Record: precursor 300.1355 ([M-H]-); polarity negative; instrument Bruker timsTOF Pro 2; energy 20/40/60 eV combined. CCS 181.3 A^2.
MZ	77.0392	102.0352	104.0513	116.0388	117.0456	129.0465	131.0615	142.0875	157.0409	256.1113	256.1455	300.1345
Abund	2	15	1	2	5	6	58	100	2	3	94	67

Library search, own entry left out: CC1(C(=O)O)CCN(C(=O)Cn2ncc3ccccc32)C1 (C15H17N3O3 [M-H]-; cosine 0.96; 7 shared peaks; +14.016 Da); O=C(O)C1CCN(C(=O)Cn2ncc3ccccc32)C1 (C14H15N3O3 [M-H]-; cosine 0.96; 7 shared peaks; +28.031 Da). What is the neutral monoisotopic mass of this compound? 301.1426. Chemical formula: C16H19N3O3. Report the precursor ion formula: C16H18N3O3-. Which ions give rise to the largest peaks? 256.1455 C15H18N3O-, 142.0875 C7H12NO2-, 131.0615 C8H7N2-, 129.0465 C8H5N2-, 102.0352 C7H4N-. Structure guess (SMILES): CC1C(C(=O)O)CCCN1C(=O)Cn1ncc2ccccc21.
